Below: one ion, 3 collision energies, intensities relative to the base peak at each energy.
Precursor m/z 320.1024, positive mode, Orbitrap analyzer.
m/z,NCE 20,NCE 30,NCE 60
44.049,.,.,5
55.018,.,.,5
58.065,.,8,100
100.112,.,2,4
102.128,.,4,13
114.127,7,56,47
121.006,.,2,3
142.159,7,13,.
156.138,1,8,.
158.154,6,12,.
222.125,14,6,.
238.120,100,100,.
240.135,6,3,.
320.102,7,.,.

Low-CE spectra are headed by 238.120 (C9H21NO4P+); high-CE spectra are headed by 58.065 (C3H8N+).
Adduct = [M+H]+
Fragments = 238.120 C9H21NO4P+, 222.125 C9H21NO3P+, 158.154 C9H20NO+, 142.159 C9H20N+, 114.127 C7H16N+, 102.128 C6H16N+, 58.065 C3H8N+
Formula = C9H23NO7P2
Smiles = CCCCCN(C)CCC(O)(P(=O)(O)O)P(=O)(O)O
Name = Ibandronic Acid
